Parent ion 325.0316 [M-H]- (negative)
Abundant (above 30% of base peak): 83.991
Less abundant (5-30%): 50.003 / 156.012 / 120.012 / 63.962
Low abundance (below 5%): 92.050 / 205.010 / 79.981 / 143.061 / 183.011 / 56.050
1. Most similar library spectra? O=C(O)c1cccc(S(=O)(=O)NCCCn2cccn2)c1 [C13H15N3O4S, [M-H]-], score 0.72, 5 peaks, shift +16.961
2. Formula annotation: C13H14N2O4S2
3. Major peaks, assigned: 205.010 C6H9N2O2S2-; 156.012 C6H6NO2S-; 120.012 C3H6NO2S-; 83.991 C3H2NS-; 63.962 O2S-
4. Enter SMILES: CC(C)(NS(=O)(=O)c1cccc(C(=O)O)c1)c1nccs1
5. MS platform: Orbitrap ID-X
6. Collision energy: 60% (normalized)
